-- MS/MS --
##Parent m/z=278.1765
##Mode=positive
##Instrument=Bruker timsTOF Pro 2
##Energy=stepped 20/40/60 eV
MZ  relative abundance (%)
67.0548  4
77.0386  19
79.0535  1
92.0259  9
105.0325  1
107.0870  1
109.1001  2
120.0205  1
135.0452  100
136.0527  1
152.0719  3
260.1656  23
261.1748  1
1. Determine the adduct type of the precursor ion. [M+H]+
2. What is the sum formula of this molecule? C16H23NO3
3. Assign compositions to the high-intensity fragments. 260.1656 C16H22NO2+, 135.0452 C8H7O2+, 92.0259 C6H4O+, 77.0386 C6H5+, 67.0548 C5H7+
4. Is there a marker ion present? 135.0452 = methylenedioxybenzyl or methoxybenzoyl, 77.0386 = phenyl
5. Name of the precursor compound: N-[(1-hydroxycycloheptyl)methyl]-2-methoxybenzamide
6. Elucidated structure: COc1ccccc1C(=O)NCC1(O)CCCCCC1
